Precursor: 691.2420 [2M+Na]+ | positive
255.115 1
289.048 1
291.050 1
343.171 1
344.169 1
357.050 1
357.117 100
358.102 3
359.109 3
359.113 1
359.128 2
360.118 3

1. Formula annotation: C16H19FN4OS
2. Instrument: Bruker timsTOF Pro 2
3. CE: 40 eV
4. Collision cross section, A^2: 254.5
